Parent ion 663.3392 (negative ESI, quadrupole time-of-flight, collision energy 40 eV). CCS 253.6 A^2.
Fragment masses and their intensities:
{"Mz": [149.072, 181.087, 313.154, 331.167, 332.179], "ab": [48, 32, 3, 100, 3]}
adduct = [2M-H]-
formula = C18H24N2O4
precursor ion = C36H47N4O8-
fragments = 331.167 C18H23N2O4-; 313.154 C18H21N2O3-; 181.087 C10H13O3-; 149.072 C8H9N2O-
groups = carboxylic acid; amide; benzene ring
smiles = CNC(=O)c1ccc(NC(=O)CC2(C(=O)O)CCCCCC2)cc1
